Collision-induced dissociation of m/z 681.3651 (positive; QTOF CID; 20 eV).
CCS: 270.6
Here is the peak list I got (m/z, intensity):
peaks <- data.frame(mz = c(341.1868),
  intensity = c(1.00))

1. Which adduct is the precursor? [2M+H]+
2. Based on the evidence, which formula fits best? C20H24N2O3
3. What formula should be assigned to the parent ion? C40H49N4O6+
